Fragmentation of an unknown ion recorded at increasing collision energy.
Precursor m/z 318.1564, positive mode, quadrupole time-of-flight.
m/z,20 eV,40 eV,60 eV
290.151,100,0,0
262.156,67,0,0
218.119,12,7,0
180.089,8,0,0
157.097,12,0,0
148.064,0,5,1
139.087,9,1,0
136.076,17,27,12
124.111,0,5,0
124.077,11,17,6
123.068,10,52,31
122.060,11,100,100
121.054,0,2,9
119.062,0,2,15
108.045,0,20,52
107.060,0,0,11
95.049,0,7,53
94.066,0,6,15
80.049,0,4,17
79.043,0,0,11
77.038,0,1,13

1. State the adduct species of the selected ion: [M+H]+
2. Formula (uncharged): C15H19N5O3
3. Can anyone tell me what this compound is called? N-(4-methoxyphenyl)-2-[5-(oxan-4-yl)-1H-1,2,3,4-tetrazol-1-yl]acetamide
4. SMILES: COc1ccc(NC(=O)Cn2nnnc2C2CCOCC2)cc1
